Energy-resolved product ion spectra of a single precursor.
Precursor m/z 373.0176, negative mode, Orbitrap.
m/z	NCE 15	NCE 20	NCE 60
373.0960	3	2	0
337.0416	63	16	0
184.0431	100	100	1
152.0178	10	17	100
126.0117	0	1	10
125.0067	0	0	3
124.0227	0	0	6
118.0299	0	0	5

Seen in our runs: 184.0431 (C8H10NO2S-) tops the low-energy scan, 152.0178 (C7H6NOS-) tops the high-energy scan.
Question: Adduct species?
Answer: [M+Cl]-
Question: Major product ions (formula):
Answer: 337.0416 C15H14ClN2O3S-; 184.0431 C8H10NO2S-; 152.0178 C7H6NOS-; 126.0117 C6H5ClN-
Question: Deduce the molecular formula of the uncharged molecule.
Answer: C15H15ClN2O3S
Question: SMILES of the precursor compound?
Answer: COC(=O)c1c(NC(=O)Nc2cccc(Cl)c2)sc(C)c1C
